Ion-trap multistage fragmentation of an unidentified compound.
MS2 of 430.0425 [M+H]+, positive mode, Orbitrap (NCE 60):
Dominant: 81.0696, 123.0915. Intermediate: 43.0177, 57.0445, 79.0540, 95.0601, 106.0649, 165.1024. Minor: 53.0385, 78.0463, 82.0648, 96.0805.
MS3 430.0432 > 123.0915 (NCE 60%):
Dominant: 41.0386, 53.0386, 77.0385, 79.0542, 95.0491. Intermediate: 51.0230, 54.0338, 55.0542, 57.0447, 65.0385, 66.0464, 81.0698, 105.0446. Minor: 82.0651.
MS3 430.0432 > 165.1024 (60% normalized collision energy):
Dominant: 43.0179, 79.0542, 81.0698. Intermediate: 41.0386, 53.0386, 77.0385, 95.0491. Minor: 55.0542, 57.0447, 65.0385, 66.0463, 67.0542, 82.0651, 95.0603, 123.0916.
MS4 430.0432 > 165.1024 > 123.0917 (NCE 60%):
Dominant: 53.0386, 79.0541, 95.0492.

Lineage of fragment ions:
C16H21BrN3O4S+ -(C9H10BrNO4S)-> C7H11N2+
C16H21BrN3O4S+ -(C7H8BrNO3S)-> C9H13N2O+ -(C2H2O)-> C7H11N2+
{"formula": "C16H20BrN3O4S", "smiles": "Cc1nc(C2(NS(=O)(=O)c3ccc(OC)c(Br)c3)CCCCC2)no1"}
